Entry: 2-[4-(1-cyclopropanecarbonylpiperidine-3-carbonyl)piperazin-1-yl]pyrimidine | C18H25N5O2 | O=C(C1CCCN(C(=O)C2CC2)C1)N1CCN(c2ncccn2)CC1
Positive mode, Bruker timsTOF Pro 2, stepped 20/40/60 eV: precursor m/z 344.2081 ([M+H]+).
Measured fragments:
69.0338=5 = C4H5O+; 84.0811=57 = C5H10N+; 110.0606=3 = C6H8NO+; 112.0765=38 = C6H10NO+; 122.0721=16 = C6H8N3+; 148.0877=3 = C8H10N3+; 152.1078=21 = C9H14NO+; 165.1138=20 = C8H13N4+; 177.1143=2 = C9H13N4+; 180.1026=36 = C10H14NO2+; 276.1819=18 = C14H22N5O+; 344.2087=100 = C18H26N5O2+
CCS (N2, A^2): 183.9
